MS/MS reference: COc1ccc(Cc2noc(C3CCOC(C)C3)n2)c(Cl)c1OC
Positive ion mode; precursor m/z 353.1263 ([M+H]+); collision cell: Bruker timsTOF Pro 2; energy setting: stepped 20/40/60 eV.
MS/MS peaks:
107.050  18%
177.067  39%
185.037  100%
191.082  15%
192.090  36%
227.059  46%
318.158  23%
353.127  14%
